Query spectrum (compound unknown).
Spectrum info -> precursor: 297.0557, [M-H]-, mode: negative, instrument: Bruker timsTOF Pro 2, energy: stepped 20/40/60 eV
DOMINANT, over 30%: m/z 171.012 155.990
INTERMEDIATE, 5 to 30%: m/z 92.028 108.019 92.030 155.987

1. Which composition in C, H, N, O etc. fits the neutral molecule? C12H14N2O5S
2. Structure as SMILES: O(CC(=O)N1CCNC1=O)c1ccc(S(C)(=O)=O)cc1
